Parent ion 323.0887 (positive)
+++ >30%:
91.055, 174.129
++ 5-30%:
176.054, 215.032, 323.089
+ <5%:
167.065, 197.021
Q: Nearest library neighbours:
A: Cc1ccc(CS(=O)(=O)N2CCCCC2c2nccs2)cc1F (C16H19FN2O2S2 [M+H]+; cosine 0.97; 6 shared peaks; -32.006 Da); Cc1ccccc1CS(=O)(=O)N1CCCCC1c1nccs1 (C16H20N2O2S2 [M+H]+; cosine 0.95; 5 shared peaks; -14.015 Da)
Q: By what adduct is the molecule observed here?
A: [M+H]+
Q: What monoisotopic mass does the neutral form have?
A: 322.0810
Q: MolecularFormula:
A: C15H18N2O2S2
Q: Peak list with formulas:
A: 215.032 C8H11N2OS2+; 176.054 C10H10NS+; 167.065 C8H11N2S+; 91.055 C7H7+
Q: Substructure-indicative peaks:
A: 91.055 = benzyl/tropylium
Q: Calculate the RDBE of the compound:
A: 8
Q: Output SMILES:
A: O=S(=O)(Cc1ccccc1)N1CCCCC1c1nccs1
Q: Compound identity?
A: 1-phenylmethanesulfonyl-2-(1,3-thiazol-2-yl)piperidine
Q: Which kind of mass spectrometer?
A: Bruker timsTOF Pro 2
Q: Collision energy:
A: stepped 20/40/60 eV
Q: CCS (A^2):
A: 165.9
